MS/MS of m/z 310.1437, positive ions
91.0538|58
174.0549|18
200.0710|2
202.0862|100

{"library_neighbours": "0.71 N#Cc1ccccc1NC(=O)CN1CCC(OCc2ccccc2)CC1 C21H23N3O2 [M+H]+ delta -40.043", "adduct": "[M+H]+", "candidate_formulas": "C19H19NO3 (-0.2 ppm), C10H21FN5O3P (-0.6 ppm), C16H20FNO4 (-3.9 ppm); 18 CHNOPSFCl formulas within 5 ppm", "formula": "C19H19NO3", "fragments": "202.0862 C12H12NO2+, 174.0549 C10H8NO2+, 91.0538 C7H7+", "diagnostic_ions": "91.0538 = benzyl/tropylium", "rdbe": "11", "groups": "benzene ring; pyridine", "smiles": "O=c1c(CCCOCc2ccccc2)c(O)[nH]c2ccccc12", "instrument": "Orbitrap ID-X", "collision_energy": "30% (normalized)"}
